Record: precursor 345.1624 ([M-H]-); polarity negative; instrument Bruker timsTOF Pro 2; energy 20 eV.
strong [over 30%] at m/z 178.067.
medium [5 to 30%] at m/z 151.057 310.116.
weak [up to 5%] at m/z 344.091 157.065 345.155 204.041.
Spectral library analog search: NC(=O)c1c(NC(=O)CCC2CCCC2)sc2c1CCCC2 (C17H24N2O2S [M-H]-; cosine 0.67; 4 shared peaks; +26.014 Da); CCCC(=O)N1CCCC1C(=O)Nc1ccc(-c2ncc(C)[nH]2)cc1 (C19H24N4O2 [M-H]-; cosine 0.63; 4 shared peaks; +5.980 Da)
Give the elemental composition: C19H23FN2O3
Assigned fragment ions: 178.067 C10H9FNO-; 151.057 C9H8FO-
Name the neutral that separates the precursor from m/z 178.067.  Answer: C9H13NO2
Compound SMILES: Cc1c(CNC(=O)NC2CCOC(C3CC3)C2)oc2ccc(F)cc12
